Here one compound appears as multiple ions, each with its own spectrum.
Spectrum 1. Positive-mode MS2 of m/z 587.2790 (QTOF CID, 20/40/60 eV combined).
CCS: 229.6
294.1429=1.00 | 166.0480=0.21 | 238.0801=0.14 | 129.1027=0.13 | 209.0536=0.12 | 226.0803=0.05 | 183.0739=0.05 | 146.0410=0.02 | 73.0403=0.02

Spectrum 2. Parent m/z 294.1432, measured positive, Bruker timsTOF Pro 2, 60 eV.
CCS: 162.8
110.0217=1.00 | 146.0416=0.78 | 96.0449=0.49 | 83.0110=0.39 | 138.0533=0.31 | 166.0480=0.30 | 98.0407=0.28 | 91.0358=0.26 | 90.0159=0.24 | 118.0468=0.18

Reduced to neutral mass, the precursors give 293.1359 from 587.2790 as [2M+H]+; 293.1359 from 294.1432 as [M+H]+.
{"formula": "C12H18F3N3O2", "fragments": "from the [M+H]+ precursor, 146.0416 C6H6F2NO+; 138.0533 C5H7F3N+; 110.0217 C3H3F3N+; 96.0449 C5H6NO+; 83.0110 C2H2F3+", "smiles": "C1C(NC(=O)NCC=C(C)C)CC(=O)N1CC(F)(F)F"}
